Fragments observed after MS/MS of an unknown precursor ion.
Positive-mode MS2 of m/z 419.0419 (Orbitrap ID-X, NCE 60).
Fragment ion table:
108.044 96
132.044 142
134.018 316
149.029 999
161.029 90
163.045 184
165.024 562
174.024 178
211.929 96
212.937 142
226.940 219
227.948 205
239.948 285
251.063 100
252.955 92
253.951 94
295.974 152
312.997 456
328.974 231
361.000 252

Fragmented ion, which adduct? [M+H]+
Composition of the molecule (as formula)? C19H19BrN2O2S
Structural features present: alcohol; methoxy; benzene ring; thiazole; aryl bromide
Give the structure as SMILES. COc1ccccc1N=c1scc(-c2ccc(Br)cc2)n1CCCO
